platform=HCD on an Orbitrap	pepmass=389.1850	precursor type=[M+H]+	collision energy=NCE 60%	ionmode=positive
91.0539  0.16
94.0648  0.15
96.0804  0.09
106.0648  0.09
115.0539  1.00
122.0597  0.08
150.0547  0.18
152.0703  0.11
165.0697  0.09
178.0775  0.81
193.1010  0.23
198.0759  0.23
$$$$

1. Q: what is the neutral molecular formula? C24H24N2O3
2. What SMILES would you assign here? O=C(c1coc(C2CCOCC2)n1)N1Cc2ccccc2C(c2ccccc2)C1
